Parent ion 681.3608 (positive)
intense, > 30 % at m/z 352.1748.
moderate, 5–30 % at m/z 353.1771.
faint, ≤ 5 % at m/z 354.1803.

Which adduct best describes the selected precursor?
[2M+Na]+
Composition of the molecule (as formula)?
C17H23N5O2
Fragmentation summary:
352.1748 C17H23N5NaO2+
Instrument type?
Bruker timsTOF Pro 2
Collision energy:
20 eV
CCS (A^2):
261.2
